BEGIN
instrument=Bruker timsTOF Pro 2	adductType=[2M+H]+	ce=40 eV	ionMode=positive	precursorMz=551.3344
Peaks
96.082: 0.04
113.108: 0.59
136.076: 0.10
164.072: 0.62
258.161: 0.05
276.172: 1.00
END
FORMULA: C15H21N3O2
PRECURSOR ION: C30H43N6O4+
FRAGMENTS: 276.172 C15H22N3O2+, 258.161 C15H20N3O+, 164.072 C9H10NO2+, 136.076 C8H10NO+, 113.108 C6H13N2+
RDBE: 7
NAME: rac-3-{2-[(1R,5S)-1-amino-3-azabicyclo[3.2.0]heptan-3-yl]-2-oxoethyl}-4,6-dimethyl-1,2-dihydropyridin-2-one
SMILES: Cc1cc(C)c(CC(=O)N2CC3CCC3(N)C2)c(=O)[nH]1
